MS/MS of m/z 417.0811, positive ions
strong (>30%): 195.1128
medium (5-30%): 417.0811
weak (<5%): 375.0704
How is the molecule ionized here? [M+H]+. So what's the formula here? C20H21BrN2O3. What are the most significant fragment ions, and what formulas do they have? 375.0704 C18H20BrN2O2+, 195.1128 C10H15N2O2+. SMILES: CC(=O)c1c(C)nn(CC(O)COc2ccc3cc(Br)ccc3c2)c1C. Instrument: Orbitrap ID-X. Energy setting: NCE 20%.
